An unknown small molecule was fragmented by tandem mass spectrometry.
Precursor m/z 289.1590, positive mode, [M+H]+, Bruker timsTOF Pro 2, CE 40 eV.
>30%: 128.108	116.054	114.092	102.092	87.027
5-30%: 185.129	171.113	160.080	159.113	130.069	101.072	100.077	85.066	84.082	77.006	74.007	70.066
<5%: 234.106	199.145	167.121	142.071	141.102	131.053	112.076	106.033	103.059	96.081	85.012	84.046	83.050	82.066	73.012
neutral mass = 288.1508
precursor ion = C13H25N2O3S+
formula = C13H24N2O3S
smiles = CC1CCS(=O)CCN1CC(=O)NCC1CCCO1
